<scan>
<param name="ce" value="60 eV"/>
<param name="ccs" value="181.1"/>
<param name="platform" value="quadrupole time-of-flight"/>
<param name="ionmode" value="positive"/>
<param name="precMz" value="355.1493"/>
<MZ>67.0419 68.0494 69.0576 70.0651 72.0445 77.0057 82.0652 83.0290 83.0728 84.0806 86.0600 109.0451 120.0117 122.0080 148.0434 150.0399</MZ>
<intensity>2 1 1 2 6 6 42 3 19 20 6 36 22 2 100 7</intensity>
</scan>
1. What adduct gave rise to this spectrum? [M+H]+
2. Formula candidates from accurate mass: C18H27O3PS (+0.5 ppm), C17H23FN2O3S (+1.9 ppm), C10H20F2N8O2S (+6.3 ppm); 77 CHNOPSFCl formulas within 10 ppm
3. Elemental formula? C17H23FN2O3S
4. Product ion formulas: 148.0434 C5H10NO2S+, 109.0451 C7H6F+, 82.0652 C5H8N+
5. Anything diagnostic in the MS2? 109.0451 = fluorobenzyl
6. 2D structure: CN1CCS(=O)(=O)CC1CC(=O)N(Cc1ccccc1F)C1CC1
